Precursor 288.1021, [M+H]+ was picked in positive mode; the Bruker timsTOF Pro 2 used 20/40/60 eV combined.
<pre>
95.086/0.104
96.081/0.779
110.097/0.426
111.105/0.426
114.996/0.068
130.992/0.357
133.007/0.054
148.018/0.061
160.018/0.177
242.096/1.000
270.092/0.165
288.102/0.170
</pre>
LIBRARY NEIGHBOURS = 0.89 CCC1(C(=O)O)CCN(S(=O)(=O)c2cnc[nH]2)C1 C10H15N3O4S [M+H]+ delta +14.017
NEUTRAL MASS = 287.0940
FORMULA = C11H17N3O4S
FRAGMENTS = 242.096 C10H16N3O2S+, 111.105 C7H13N+, 96.081 C6H10N+
SMILES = CC(C)C1(C(=O)O)CCN(S(=O)(=O)c2c[nH]cn2)C1
